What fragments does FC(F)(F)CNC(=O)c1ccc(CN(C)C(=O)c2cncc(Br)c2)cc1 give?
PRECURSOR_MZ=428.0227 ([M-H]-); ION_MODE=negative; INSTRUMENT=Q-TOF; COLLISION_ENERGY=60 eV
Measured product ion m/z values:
# + (up to 5%)
86.0035 [C6N-]	141.0438	156.0703	162.0353	208.0662	245.0593	263.0846 [C16H11N2O2-]	288.0780	297.9745 [C14H7BrN2O-]	323.9813
# ++ (5 to 30%)
68.9957 [CF3-]	76.0003 [C2F2N-]	155.9443 [C5H3BrN-]	212.9677	263.0683	273.0560	293.0626	324.9828
# +++ (over 30%)
78.9191 [Br-]	103.9954 [C3F2NO-]
